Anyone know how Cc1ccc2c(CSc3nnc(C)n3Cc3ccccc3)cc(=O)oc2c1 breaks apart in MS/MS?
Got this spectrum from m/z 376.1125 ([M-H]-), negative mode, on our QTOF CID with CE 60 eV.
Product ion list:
> 30 %: 114.013 [C3H4N3S-] 131.049 [C9H7O-] 131.059 | 5–30 %: 113.006 114.017 175.022 [C10H7OS-]
Ion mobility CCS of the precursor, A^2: 184.3
